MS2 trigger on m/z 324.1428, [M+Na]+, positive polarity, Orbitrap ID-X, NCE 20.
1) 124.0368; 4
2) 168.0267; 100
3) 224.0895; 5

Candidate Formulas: C7H21ClFN9O (-1.9 ppm), C14H23NO6 (+3.5 ppm), C9H25Cl2N7 (-4.2 ppm); 12 CHNOPSFCl formulas within 5 ppm
Formula: C14H23NO6
Precursor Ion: C14H23NNaO6+
Smiles: O(C)C(=O)C(=C)N(C(=O)OC(C)(C)C)C(=O)OC(C)(C)C
